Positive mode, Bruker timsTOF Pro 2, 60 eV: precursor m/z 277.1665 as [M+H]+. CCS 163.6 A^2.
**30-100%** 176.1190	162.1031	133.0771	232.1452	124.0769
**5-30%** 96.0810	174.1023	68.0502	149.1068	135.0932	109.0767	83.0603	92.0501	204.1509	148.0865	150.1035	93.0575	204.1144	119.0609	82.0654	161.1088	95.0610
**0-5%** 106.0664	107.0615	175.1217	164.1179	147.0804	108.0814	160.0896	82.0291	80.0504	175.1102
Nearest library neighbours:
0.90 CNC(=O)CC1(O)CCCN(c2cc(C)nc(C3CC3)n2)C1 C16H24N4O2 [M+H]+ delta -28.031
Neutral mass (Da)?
276.1586
Molecular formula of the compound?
C14H20N4O2
Which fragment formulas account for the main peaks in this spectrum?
176.1190 C10H14N3+; 162.1031 C9H12N3+; 133.0771 C8H9N2+
Inferred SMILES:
Cc1cc(N2CCCC(O)(C(N)=O)C2)nc(C2CC2)n1
